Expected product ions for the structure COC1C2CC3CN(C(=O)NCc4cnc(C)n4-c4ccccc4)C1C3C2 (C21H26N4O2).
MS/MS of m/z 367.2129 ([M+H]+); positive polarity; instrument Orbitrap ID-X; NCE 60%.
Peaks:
WEAK [≤ 5 %] at m/z 172.0994 [C11H12N2+].
MEDIUM [5–30 %] at m/z 104.0493,130.0650 [C9H8N+],159.0914 [C10H11N2+],171.0916 [C11H11N2+].
STRONG [> 30 %] at m/z 214.0974 [C12H12N3O+].
